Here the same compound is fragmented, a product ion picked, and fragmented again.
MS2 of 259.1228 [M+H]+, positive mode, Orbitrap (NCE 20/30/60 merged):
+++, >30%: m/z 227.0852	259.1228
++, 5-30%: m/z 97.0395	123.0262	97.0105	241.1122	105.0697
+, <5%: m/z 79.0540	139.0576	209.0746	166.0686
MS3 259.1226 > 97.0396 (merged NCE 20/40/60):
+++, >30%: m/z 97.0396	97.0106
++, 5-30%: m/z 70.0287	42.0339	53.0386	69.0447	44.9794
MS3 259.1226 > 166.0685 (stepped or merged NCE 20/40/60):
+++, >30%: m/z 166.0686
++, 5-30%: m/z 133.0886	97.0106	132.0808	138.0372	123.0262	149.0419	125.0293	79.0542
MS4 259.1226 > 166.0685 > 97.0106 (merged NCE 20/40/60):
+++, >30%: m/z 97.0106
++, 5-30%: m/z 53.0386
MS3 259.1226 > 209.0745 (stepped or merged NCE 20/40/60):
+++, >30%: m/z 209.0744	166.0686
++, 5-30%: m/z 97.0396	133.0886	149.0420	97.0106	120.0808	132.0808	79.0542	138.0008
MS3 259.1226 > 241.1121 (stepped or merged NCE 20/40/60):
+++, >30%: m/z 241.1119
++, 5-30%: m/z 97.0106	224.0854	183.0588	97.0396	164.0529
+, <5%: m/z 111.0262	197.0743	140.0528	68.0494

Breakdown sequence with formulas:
C10H19N4O2S+ -(C6H14N2OS)-> C4H5N2O+
C10H19N4O2S+ -(CH7N3O2)-> C9H12NS+ -(C4H7N)-> C5H5S+
C10H19N4O2S+ -(H6N2O)-> C10H13N2OS+
C10H19N4O2S+ -(H2O)-> C10H17N4OS+
Q: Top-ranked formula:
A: C10H18N4O2S
Q: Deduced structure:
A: NNC(=O)CCCCC1SCC2NC(=O)NC21
